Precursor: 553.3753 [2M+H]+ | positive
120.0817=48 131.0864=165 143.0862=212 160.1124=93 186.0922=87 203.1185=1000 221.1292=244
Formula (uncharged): C16H24N2O2. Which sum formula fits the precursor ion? C32H49N4O4+. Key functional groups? urea; benzene ring. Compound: 1-({3-[(tert-butoxy)methyl]phenyl}methyl)-3-(prop-2-en-1-yl)urea. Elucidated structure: C=CCNC(=O)NCc1cccc(COC(C)(C)C)c1. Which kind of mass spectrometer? Bruker timsTOF Pro 2. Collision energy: 40 eV. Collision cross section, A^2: 233.4.
